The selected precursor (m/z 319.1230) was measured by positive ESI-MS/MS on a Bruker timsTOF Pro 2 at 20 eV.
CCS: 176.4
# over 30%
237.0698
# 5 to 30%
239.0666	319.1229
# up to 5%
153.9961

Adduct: [M+H]+
Provide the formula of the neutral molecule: C15H18N4O2S
What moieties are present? amide, pyrrolidine, thiophene, pyrazole
What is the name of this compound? 5-{2-[(4-methyl-1H-pyrazol-1-yl)methyl]pyrrolidine-1-carbonyl}thiophene-2-carboxamide
Enter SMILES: Cc1cnn(CC2CCCN2C(=O)c2ccc(C(N)=O)s2)c1
